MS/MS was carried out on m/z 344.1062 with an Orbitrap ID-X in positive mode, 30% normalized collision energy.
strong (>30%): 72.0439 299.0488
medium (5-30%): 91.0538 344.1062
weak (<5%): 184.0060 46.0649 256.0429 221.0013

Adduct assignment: [M+H]+. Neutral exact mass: 343.0991. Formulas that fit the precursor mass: C17H17N3O3S (-0.4 ppm), C18H10FN7 (+2.2 ppm), C10H23ClN5O2PS (-2.7 ppm), C17H15ClFN5 (-3.1 ppm), C12H17F4N3O2S (+3.4 ppm); 38 CHNOPSFCl formulas within 5 ppm. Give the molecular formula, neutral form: C17H17N3O3S. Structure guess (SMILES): Cc1c(C(=O)N(C)C)sc2[nH]c(=O)n(Cc3ccccc3)c(=O)c12.
